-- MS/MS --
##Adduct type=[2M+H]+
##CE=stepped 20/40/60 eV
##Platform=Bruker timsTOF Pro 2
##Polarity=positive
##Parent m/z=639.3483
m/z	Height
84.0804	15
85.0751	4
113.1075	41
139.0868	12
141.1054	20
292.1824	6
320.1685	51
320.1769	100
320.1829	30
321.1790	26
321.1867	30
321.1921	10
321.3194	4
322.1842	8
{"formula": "C17H22FN3O2", "groups": "lactam, urea, benzene ring, piperazine, aryl fluoride", "smiles": "O=C(NCCCc1cccc(F)c1)N1CCN(C2CC2)C(=O)C1", "name": "4-cyclopropyl-N-[3-(3-fluorophenyl)propyl]-3-oxopiperazine-1-carboxamide"}
